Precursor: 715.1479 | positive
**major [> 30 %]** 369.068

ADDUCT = [2M+Na]+
FORMULA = C17H15FN2O3S
INSTRUMENT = Bruker timsTOF Pro 2
COLLISION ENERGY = 20 eV
CCS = 248.4
